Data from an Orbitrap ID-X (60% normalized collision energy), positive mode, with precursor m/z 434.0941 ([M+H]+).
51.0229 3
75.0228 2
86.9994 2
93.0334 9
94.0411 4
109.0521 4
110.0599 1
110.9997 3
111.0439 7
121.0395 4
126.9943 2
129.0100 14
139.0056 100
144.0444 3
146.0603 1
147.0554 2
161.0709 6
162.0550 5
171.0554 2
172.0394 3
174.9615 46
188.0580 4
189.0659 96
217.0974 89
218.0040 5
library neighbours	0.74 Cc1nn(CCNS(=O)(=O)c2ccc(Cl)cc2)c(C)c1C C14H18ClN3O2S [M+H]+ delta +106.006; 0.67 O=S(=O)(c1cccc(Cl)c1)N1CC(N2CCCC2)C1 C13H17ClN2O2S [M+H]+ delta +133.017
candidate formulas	C20H20ClN3O4S (+1.2 ppm), C10H20F5N5O4S2 (-2.0 ppm), C17H17FN7O2PS (-4.1 ppm), C16H20ClN3O9 (-4.6 ppm); 139 CHNOPSFCl formulas within 5 ppm
formula	C20H20ClN3O4S
fragments	218.0040 C8H9ClNO2S+; 217.0974 C12H13N2O2+; 189.0659 C10H9N2O2+; 174.9615 C6H4ClO2S+; 161.0709 C9H9N2O+; 121.0395 C6H5N2O+; 110.9997 C6H4Cl+; 93.0334 C6H5O+
smiles	c1cc(-c2ccc(OCCNS(=O)(=O)c3ccccc3Cl)nn2)ccc1OCC
